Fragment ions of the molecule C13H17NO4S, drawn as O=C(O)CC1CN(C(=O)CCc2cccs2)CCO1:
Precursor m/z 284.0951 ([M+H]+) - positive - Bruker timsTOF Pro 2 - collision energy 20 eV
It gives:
128.0711, Intensität 100; 146.0817, Intensität 94; 97.0111, Intensität 45; 284.0960, Intensität 39; 86.0608, Intensität 12; 224.0753, Intensität 5; 110.0601, Intensität 4; 100.0760, Intensität 3
